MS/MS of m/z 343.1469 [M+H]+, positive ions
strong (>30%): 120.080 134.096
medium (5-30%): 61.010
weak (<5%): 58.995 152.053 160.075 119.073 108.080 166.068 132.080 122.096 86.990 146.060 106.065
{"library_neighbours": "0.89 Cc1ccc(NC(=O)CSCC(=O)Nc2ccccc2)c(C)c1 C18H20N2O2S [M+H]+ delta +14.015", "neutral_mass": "342.1402", "candidate_formulas": "C19H22N2O2S (-1.7 ppm), C20H23O3P (+3.3 ppm), C15H25ClF2O4 (-3.9 ppm); 31 CHNOPSFCl formulas within 5 ppm", "formula": "C19H22N2O2S", "fragments": "152.053 C8H10NS+; 134.096 C9H12N+; 120.080 C8H10N+; 61.010 C2H5S+; 58.995 C2H3S+", "rdbe": "10", "groups": "amide, thioether, benzene ring", "smiles": "CCc1ccccc1NC(=O)CSCC(=O)Nc1ccc(C)cc1", "name": "2-{[2-(2-ethylanilino)-2-oxoethyl]sulfanyl}-N-(4-methylphenyl)acetamide", "instrument": "Orbitrap ID-X", "collision_energy": "NCE 60"}
